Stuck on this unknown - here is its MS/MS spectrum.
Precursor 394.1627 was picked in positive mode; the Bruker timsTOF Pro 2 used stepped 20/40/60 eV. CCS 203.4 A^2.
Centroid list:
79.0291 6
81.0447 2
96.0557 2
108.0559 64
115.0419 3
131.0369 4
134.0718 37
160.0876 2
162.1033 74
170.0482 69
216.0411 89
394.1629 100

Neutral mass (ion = [M+H]+): 394.1627 - 1.0073 = 393.1554 Da.
Entry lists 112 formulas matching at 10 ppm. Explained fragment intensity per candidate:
C19H19N7O3 +1.2 ppm, 100%
C16H20FN7O4 -1.7 ppm, 100%
C17H21F2N7S +1.8 ppm, 100%
C19H27N3O2S2 +2.4 ppm, 100%
Candidate C19H19N7O3 preferred (+1.2 ppm, RDBE 14); candidates such as C16H20FN7O4 achieve the same coverage only with more heteroatom kinds.
Fragment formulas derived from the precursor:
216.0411 C10H6N3O3+, loss of C9H14N4
162.1033 C9H12N3+, loss of C10H8N4O3
134.0718 C7H8N3+, loss of C12H12N4O3
108.0559 C5H6N3+, loss of C14H14N4O3
79.0291 C4H3N2+, loss of C15H17N5O3
Each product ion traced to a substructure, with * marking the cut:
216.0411 *C(=O)c1cnn(-c2ccc([N+](=O)[O-])cc2)c1
162.1033 *C1CCN(c2ncccn2)CC1
79.0291 *c1ncccn1
The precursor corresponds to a C19H19N7O3 species with structure O=C(NC1CCN(c2ncccn2)CC1)c1cnn(-c2ccc([N+](=O)[O-])cc2)c1.
A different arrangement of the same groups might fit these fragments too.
